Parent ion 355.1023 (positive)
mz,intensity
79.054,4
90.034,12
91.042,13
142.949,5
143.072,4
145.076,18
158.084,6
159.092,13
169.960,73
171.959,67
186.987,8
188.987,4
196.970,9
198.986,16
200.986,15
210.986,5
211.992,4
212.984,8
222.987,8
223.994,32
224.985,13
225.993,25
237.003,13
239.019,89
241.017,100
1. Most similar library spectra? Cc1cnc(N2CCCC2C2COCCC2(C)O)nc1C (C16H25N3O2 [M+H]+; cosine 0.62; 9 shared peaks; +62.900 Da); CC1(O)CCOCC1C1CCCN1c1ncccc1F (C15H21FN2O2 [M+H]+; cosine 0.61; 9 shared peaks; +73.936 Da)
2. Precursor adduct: [M+H]+
3. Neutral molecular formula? C16H23BrN2O2
4. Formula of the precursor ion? C16H24BrN2O2+
5. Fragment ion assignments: 239.019 C10H12BrN2+; 237.003 C10H10BrN2+; 223.994 C9H9BrN2+; 198.986 C7H8BrN2+; 169.960 C6H5BrN+; 159.092 C10H11N2+; 145.076 C9H9N2+; 91.042 C6H5N+
6. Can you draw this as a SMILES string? C1CCC(C2COCCC2(C)O)N1c1cc(C)c(Br)cn1
7. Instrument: Bruker timsTOF Pro 2
8. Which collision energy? 60 eV
9. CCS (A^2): 171.7
